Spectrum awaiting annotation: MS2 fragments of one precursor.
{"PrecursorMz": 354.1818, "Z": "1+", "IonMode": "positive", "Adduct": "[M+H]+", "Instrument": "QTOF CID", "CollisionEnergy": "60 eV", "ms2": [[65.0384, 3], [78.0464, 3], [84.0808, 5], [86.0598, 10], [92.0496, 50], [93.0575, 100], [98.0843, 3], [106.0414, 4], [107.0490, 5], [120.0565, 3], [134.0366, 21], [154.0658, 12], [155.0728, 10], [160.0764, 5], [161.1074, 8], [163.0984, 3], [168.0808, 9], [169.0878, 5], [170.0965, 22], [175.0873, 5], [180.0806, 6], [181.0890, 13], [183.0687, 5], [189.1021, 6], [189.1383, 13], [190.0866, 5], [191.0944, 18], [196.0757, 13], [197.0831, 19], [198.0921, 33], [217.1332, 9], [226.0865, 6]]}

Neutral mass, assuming [M+H]+: 354.1818 - 1.0073 = 353.1745 Da.
10 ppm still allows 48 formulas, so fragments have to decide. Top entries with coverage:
C13H23N9OS -0.3 ppm, 91%
C20H23N3O3 +1.6 ppm, 100%
C14H24N7O2P +4.6 ppm, 90%
C13H20FN9O2 +6.0 ppm, 96%
Taking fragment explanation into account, C20H23N3O3 ranks highest (+1.6 ppm; RDBE 11).
Explaining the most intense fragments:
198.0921 C13H12NO+, loss of C7H12N2O2
197.0831 C13H11NO+, loss of C7H13N2O2
196.0757 C13H10NO+, loss of C7H14N2O2
191.0944 C11H13NO2+, loss of C9H11N2O
189.1383 C12H17N2+, loss of C8H7NO3
181.0890 C13H11N+, loss of C7H13N2O3
170.0965 C12H12N+, loss of C8H12N2O3
93.0575 C6H7N+, loss of C14H17N2O3
92.0496 C6H6N+, loss of C14H18N2O3
Compound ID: 3-methyl-4-(2-{3-[(pyridin-3-yl)methoxy]phenyl}acetyl)-1,4-diazepan-2-one; molecular formula C20H23N3O3; SMILES C1(C)C(=O)NCCCN1C(=O)Cc1cccc(OCc2cccnc2)c1
